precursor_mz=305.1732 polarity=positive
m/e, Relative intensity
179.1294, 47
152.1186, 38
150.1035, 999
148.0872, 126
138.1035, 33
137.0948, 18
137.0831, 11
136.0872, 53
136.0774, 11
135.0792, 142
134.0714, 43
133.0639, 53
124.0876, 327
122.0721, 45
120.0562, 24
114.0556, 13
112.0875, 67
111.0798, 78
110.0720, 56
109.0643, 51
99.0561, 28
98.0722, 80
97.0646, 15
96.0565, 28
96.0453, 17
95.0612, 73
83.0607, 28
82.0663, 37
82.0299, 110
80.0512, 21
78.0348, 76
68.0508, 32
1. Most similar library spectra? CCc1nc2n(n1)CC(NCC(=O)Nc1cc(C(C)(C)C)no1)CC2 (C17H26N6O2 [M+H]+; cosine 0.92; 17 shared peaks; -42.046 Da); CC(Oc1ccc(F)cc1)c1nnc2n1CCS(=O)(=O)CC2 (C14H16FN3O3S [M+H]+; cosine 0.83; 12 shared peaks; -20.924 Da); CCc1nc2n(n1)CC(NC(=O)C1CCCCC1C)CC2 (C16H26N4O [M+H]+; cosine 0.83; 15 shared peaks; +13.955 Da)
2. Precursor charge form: [M+H]+
3. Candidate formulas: C11H21FN6O3 (0.0 ppm), C8H22F2N6O4 (-3.7 ppm), C14H20N6O2 (+3.8 ppm), C9H21ClN10 (+6.6 ppm), C15H25FO5 (-8.8 ppm); 22 CHNOPSFCl formulas within 10 ppm
4. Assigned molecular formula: C14H20N6O2
5. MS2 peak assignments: 150.1035 C8H12N3+; 148.0872 C8H10N3+; 124.0876 C6H10N3+; 98.0722 C4H8N3+; 82.0299 C4H4NO+
6. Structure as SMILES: CCc1nc2n(n1)CC(NCC(=O)Nc1cc(C)no1)CC2
7. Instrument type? Bruker timsTOF Pro 2
8. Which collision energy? 60 eV
9. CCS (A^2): 168.2
